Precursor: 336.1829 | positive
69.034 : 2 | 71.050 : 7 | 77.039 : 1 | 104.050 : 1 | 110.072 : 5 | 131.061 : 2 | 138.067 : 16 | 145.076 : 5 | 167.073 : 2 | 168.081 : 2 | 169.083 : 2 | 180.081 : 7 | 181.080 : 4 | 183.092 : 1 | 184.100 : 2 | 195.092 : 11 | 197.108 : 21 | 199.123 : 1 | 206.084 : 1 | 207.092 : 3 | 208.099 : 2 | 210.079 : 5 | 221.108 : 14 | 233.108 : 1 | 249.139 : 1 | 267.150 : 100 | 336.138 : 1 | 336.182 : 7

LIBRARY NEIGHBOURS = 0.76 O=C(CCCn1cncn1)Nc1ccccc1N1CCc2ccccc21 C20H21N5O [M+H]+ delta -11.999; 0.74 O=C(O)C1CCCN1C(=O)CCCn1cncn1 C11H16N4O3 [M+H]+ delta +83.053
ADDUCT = [M+H]+
NEUTRAL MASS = 335.1746
FORMULA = C19H21N5O
PRECURSOR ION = C19H22N5O+
FRAGMENTS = 267.150 C17H19N2O+, 221.108 C15H13N2+, 197.108 C13H13N2+, 195.092 C13H11N2+, 138.067 C6H8N3O+
SMILES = c1ncn(CCCC(=O)Nc2ccccc2N(C)c2ccccc2)n1
INSTRUMENT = Bruker timsTOF Pro 2
COLLISION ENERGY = stepped 20/40/60 eV
